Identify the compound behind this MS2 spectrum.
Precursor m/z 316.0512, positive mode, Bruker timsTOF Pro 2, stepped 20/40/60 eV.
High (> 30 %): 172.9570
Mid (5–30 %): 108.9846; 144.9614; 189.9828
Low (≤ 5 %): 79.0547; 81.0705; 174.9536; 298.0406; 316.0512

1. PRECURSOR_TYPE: [M+H]+
2. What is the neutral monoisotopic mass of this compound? 315.0429
3. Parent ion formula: C14H16Cl2NO3+
4. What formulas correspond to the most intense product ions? 298.0406 C14H14Cl2NO2+; 189.9828 C7H6Cl2NO+; 172.9570 C7H3Cl2O+; 144.9614 C6H3Cl2+; 108.9846 C6H2Cl+
5. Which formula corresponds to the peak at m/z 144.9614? C6H3Cl2+
6. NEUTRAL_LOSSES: H2O (water) to 298.0406
7. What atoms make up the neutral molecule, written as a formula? C14H15Cl2NO3
8. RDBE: 7
9. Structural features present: carboxylic acid, amide, benzene ring, aryl chloride
10. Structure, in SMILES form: O=C(NC1CCC(C(=O)O)CC1)c1cccc(Cl)c1Cl
11. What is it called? 4-(2,3-dichlorobenzamido)cyclohexane-1-carboxylic acid
